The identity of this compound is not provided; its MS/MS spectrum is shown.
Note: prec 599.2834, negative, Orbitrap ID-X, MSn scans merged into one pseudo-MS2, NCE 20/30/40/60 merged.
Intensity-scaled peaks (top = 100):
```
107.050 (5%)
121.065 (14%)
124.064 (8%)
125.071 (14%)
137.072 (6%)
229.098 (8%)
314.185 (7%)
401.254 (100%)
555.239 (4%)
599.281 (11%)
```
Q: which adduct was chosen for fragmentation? [M+Cl]-
Exercise: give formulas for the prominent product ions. 137.072 C7H9N2O-, 125.071 C6H9N2O-, 121.065 C8H9O-, 107.050 C7H7O-
Formula: C28H44N4O8
RDB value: 9
What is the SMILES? Cc1cc(OCCCNCC(C)(C)C(N)=O)ccc1Cc1c(OC2OC(CO)C(O)C(O)C2O)n[nH]c1C(C)C
Chemical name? Mizagliflozin
